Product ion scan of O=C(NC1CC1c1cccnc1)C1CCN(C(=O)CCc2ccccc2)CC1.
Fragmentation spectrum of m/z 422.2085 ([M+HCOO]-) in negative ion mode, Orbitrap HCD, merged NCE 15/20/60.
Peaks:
large: 44.9978 376.2031 [C23H26N3O2-]
medium: 148.0770 [C9H10NO-] 244.1452 [C14H18N3O-]
small: 41.9983 [CNO-] 116.0508 [C8H6N-] 127.0878 [C6H11N2O-]
